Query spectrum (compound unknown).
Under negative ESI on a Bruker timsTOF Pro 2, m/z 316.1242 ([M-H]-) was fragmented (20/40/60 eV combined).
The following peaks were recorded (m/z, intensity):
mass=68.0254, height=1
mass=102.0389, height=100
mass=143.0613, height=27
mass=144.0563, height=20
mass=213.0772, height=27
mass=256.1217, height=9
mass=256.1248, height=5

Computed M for [M-H]-: 316.1242 + 1.0073 = 317.1315
10 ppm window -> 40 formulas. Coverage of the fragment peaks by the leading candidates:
C7H21ClFN9S +0.5 ppm, 97%
C15H19N5OS +1.4 ppm, 100%
C12H20FN5O2S -2.2 ppm, 86%
C14H23NO5S +5.6 ppm, 86%
C8H24N5O4PS +8.9 ppm, 100%
Equal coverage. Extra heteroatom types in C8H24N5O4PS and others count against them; C15H19N5OS stands (+1.4 ppm, RDBE 9).
The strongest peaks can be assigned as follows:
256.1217 C13H14N5O-, loss of C2H4S
213.0772 C11H9N4O-, loss of C4H9NS
144.0563 C8H6N3-, loss of C7H12N2OS
143.0613 C9H7N2-, loss of C6H11N3OS
102.0389 C4H8NS-, loss of C11H10N4O
Cleavage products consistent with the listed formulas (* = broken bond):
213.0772 *C(=O)NC(C)c1ccc(-n2cncn2)cc1
144.0563 *c1ccc(-n2cncn2)cc1
102.0389 *N1CCSCC1
The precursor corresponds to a C15H19N5OS species with structure CC(NC(=O)N1CCSCC1)c1ccc(-n2cncn2)cc1.
